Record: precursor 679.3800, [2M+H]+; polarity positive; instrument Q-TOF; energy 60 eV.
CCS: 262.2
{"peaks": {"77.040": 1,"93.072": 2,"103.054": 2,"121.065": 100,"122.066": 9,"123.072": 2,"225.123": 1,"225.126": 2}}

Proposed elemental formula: C18H29NO3S. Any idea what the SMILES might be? CC(NCC1CCS(=O)(=O)CC1)c1ccc(OC(C)(C)C)cc1.
